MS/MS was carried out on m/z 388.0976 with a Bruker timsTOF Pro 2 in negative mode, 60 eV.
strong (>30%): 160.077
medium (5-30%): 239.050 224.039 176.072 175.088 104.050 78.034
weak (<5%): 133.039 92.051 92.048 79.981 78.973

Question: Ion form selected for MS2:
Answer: [M-H]-
Question: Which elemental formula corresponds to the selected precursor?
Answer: C18H18N3O5S-
Question: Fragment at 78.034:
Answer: C5H4N-
Question: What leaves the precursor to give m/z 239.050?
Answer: C8H7NO2
Question: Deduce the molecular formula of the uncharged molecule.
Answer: C18H19N3O5S
Question: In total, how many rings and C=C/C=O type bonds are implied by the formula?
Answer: 11
Question: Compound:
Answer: 2-[4-(2-oxopyrrolidin-1-yl)benzenesulfonamido]-3-(pyridin-4-yl)propanoic acid
Question: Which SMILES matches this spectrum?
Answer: O=C(O)C(Cc1ccncc1)NS(=O)(=O)c1ccc(N2CCCC2=O)cc1
